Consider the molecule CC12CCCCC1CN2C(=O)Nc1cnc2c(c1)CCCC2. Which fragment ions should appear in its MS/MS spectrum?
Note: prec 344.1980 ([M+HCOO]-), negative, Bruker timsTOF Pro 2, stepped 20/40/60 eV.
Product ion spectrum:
119.0607/9% | 147.0926/100% | 298.1921/66%
CCS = 194.6
